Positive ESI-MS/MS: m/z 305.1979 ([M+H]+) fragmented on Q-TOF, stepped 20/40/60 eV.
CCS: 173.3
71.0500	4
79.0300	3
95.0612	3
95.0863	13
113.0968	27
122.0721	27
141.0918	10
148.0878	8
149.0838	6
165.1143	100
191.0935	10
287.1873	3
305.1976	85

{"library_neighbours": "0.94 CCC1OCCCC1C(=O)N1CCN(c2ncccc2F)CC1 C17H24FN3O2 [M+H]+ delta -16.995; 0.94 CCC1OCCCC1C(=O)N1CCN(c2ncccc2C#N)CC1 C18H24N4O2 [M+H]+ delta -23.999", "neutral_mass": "304.1899", "formula": "C16H24N4O2", "smiles": "CCC1OCCCC1C(=O)N1CCN(c2cnccn2)CC1"}
